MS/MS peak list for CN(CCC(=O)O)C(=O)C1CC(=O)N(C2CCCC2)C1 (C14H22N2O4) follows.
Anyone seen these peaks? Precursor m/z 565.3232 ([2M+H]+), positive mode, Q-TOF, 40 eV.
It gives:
strong (>30%): 186.078 283.165
medium (5-30%): 98.098 99.102 197.093
